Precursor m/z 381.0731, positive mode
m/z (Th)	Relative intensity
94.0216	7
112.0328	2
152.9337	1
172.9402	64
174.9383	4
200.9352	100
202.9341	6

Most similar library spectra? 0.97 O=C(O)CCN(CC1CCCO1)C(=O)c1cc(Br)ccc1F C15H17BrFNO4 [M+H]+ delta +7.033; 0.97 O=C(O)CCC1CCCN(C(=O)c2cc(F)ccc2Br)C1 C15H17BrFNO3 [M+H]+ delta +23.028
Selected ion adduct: [M+H]+
Formula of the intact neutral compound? C16H18BrFN4O
Interpreted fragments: 200.9352 C7H3BrFO+, 172.9402 C6H3BrF+, 94.0216 C6H3F+
Which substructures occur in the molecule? amide, benzene ring, aryl fluoride, aryl bromide
Proposed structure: CC(C)Cc1nnc2n1CCN(C(=O)c1ccc(F)cc1Br)C2
Proper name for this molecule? 7-(2-bromo-4-fluorobenzoyl)-3-(2-methylpropyl)-5H,6H,7H,8H-[1,2,4]triazolo[4,3-a]pyrazine
Instrument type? Bruker timsTOF Pro 2
Energy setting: 60 eV
Collision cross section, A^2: 177.6
